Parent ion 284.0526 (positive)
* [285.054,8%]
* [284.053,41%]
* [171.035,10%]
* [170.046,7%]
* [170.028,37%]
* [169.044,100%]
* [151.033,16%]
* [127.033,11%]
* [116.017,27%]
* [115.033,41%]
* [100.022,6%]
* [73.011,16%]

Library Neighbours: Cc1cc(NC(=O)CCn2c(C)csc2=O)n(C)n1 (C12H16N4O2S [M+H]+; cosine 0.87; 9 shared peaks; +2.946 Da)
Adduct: [M+H]+
Formula: C11H13N3O2S2
Fragments: 169.044 C7H9N2OS+, 151.033 C7H7N2S+, 127.033 C5H7N2S+, 116.017 C4H6NOS+, 115.033 C4H7N2S+, 100.022 C4H6NS+, 73.011 C3H5S+
Rdbe: 7
Groups: thioether; thiazole
Smiles: Cc1csc(=O)n1CCc1nc(C2CSC2)no1
Instrument: Bruker timsTOF Pro 2
Collision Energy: 20/40/60 eV combined
Ccs: 154.0
